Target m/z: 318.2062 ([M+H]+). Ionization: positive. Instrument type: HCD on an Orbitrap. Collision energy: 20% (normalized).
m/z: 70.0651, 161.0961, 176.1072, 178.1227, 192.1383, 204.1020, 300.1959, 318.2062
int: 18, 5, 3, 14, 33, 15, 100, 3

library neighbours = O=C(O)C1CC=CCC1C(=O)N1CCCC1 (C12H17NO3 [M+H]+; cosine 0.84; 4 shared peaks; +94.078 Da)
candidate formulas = C17H29F2NS (+0.1 ppm), C19H27NO3 (-0.5 ppm), C13H28N5O2P (+2.7 ppm), C12H24FN7O2 (+4.3 ppm); 9 CHNOPSFCl formulas within 5 ppm
formula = C19H27NO3
neutral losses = H2O (water) to 300.1959
name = 2-(1-hydroxycyclohexyl)-1-[2-(2-methoxyphenyl)pyrrolidin-1-yl]ethan-1-one
smiles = COc1ccccc1C1CCCN1C(=O)CC1(O)CCCCC1
